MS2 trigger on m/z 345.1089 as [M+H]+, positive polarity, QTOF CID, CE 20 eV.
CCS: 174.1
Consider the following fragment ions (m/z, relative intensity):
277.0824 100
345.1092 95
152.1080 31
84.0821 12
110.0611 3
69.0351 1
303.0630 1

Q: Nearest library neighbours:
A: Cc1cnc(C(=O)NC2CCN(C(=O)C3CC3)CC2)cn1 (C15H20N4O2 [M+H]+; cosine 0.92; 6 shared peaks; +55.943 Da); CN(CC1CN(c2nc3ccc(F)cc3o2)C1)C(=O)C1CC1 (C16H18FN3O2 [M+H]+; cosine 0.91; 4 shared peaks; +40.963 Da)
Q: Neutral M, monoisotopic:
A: 344.1006
Q: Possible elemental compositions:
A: C18H20N2OS2 (-0.2 ppm), C15H18F2N2O3S (+2.9 ppm), C12H22F2N2O3S2 (-6.9 ppm), C14H17F5O4 (-8.9 ppm), C10H21N2O9P (+9.2 ppm); 92 CHNOPSFCl formulas within 10 ppm
Q: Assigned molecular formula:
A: C15H18F2N2O3S
Q: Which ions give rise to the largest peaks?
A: 277.0824 C11H15F2N2O2S+; 84.0821 C5H10N+
Q: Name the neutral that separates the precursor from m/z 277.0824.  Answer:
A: C4H4O
Q: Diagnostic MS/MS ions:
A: 84.0821 = tetrahydropyridinium (piperidine type)
Q: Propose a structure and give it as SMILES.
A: O=C(C1CC1)N1CCC(NS(=O)(=O)c2cccc(F)c2F)CC1
